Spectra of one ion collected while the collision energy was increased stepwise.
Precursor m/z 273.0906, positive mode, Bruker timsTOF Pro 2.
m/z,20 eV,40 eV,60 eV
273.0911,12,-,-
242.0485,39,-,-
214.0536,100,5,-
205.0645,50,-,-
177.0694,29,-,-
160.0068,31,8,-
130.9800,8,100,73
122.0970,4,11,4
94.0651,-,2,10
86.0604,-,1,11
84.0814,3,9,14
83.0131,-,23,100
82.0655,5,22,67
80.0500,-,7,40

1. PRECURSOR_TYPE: [M+H]+
2. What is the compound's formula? C11H16N2O4S
3. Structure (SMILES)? CNC(=O)C1CCN(S(=O)(=O)c2ccco2)CC1
4. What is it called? 1-(furan-2-sulfonyl)-N-methylpiperidine-4-carboxamide
